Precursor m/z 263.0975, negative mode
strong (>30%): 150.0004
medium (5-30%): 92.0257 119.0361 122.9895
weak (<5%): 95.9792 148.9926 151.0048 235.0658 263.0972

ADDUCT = [M-H]-
FORMULA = C12H16N4OS
FRAGMENTS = 148.9926 C5HN4S-, 119.0361 C5H3N4-
SMILES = COCC1(CSc2nc3ncncc3[nH]2)CCC1
INSTRUMENT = Bruker timsTOF Pro 2
COLLISION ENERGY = 40 eV
CCS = 162.6
